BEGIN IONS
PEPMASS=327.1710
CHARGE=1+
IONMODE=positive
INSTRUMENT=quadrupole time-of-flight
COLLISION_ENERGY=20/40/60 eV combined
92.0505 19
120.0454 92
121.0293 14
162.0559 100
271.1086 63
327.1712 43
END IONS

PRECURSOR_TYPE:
[M+H]+
Observed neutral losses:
C4H8 (butene) to 271.1086
Formula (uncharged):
C19H22N2O3
What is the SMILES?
c1(C(C)(C)C)ccc(O)c(NC(=O)c2ccc(NC(C)=O)cc2)c1
What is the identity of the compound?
N-(5-tert-butyl-2-hydroxyphenyl)-4-acetamidobenzamide
